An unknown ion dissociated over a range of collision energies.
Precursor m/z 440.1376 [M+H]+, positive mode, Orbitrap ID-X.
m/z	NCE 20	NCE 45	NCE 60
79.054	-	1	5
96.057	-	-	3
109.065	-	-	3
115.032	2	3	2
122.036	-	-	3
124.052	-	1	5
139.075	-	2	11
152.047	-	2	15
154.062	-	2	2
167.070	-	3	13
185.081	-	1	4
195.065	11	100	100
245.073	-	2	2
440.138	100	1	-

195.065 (C10H11O4+) becomes the base peak at high energy, while 440.138 (C21H22N5O4S+) holds that role at low energy.
Q: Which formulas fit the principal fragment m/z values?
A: 195.065 C10H11O4+; 167.070 C9H11O3+; 152.047 C8H8O3+; 139.075 C8H11O2+
Q: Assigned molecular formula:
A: C21H21N5O4S
Q: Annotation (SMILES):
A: CCc1nnc2sc(-c3ccc(NC(=O)c4cc(OC)c(OC)c(OC)c4)cc3)nn12
